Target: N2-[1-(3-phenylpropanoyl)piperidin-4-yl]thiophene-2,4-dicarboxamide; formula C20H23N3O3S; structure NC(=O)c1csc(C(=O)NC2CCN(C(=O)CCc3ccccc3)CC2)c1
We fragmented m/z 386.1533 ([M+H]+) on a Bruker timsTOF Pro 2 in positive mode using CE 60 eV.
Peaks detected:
mass|Intensity|label
77.040|16|C6H5+
79.055|15|C6H7+
84.081|31|C5H10N+
91.055|37|C7H7+
103.055|13|C8H7+
105.070|100|C8H9+
110.991|15|C5H3OS+
153.996|60|C6H4NO2S+
